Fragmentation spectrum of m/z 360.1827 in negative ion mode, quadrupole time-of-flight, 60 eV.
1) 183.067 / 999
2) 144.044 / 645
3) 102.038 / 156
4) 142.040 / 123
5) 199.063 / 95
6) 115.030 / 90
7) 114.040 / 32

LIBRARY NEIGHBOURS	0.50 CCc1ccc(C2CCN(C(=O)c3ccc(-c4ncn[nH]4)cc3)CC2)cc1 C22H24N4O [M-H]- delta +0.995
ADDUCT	[M-H]-
CANDIDATE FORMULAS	C21H23N5O (-0.8 ppm), C10H28FN7O4S (-2.1 ppm), C16H29FN3O3P (-8.5 ppm); 40 CHNOPSFCl formulas within 10 ppm
FORMULA	C21H23N5O
FRAGMENTS	183.067 C10H7N4-
SMILES	n1c(N(Cc2ccccc2)CC(C)(C)O)n2nc(C)nc2c2ccccc12
